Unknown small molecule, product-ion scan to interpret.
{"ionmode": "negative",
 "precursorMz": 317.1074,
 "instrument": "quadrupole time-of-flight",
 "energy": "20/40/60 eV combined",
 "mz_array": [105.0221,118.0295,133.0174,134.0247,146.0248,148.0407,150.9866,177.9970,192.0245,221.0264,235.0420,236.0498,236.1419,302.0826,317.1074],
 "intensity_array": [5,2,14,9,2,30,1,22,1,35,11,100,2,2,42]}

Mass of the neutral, [M-H]- basis: 317.1074 + 1.0073 = 318.1147 Da
Mass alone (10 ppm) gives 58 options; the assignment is C15H18N4O2S, error -1.2 ppm, RDBE 9.
Reading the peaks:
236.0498 C10H10N3O2S-, loss of C5H7N
235.0420 C10H9N3O2S-, loss of C5H8N
221.0264 C9H7N3O2S-, loss of C6H10N
Conclusion: 4-{[5-(2,4-dimethoxyphenyl)-4H-1,2,4-triazol-3-yl]sulfanyl}pentanenitrile, C15H18N4O2S, COc1ccc(-c2nnc(SC(C)CCC#N)[nH]2)c(OC)c1.
